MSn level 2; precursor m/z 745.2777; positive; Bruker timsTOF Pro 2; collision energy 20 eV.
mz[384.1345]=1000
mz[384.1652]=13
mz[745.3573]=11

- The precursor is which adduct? [2M+Na]+
- Elemental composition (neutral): C18H20FN3O4
- Any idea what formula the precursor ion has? C36H40F2N6NaO8+
